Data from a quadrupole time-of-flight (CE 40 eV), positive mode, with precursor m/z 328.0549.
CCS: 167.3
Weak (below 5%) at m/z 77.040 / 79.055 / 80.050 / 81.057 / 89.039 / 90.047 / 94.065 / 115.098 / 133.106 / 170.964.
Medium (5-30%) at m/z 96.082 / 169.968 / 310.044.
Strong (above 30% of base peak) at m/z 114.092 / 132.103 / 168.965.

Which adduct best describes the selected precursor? [M+H]+. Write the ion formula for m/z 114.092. C6H12NO+. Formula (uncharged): C14H18BrNO3. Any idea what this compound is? 1-[2,4-bis(hydroxymethyl)pyrrolidin-1-yl]-2-(3-bromophenyl)ethan-1-one. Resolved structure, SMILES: O=C(Cc1cccc(Br)c1)N1CC(CO)CC1CO.
